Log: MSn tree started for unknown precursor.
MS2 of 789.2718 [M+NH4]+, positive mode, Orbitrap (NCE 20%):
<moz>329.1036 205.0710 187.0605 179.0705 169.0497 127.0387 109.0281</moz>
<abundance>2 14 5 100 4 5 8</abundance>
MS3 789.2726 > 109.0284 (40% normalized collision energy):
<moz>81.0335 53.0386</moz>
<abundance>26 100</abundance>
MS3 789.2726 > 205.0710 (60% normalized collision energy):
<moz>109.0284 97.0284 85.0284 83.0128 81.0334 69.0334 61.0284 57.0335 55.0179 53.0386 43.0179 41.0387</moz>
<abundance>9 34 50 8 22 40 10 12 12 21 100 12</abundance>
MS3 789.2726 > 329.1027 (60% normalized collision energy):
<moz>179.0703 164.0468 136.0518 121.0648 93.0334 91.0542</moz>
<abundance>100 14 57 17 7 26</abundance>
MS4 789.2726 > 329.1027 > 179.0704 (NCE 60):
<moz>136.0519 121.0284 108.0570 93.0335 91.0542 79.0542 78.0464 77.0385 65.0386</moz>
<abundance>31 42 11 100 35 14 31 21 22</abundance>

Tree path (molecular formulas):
C37H45N2O17+ -(C31H40N2O15)-> C6H5O2+
C37H45N2O17+ -(C29H32N2O11)-> C8H13O6+
C37H45N2O17+ -(C19H28N2O11)-> C18H17O6+ -(C8H6O3)-> C10H11O3+
Question: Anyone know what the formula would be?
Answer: C37H41NO17
Question: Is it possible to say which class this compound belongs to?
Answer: Phenylpropanoids and polyketides > Tannins > Hydrolyzable tannins
Question: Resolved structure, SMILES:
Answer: COc1cc(C)c(C(=O)Oc2cc(C)c(C(=O)Oc3cc(C)c(C(=O)NC(C)C(=O)O)c(O)c3)c(OC3OC(CO)C(O)C(O)C3OC(C)=O)c2)c(OC)c1
Question: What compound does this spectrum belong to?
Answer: Amidepsine H
